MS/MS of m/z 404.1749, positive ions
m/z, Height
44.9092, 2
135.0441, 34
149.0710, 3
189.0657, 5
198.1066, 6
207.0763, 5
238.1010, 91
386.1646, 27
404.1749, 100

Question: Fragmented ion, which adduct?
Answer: [M+H]+
Question: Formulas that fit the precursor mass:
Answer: C19H25N5O3S (-0.5 ppm), C14H28F2N3O6P (-1.9 ppm), C13H31Cl2N7OS (-2.9 ppm), C20H26N3O4P (+3.8 ppm); 53 CHNOPSFCl formulas within 5 ppm
Question: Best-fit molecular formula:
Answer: C19H25N5O3S
Question: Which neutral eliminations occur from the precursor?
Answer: H2O (water) to 386.1646
Question: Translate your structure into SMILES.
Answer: COc1ccc(C(=O)NNC(=O)CSc2nnc(C3CCCCC3)n2C)cc1
Question: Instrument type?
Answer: Orbitrap ID-X
Question: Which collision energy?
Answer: NCE 20%
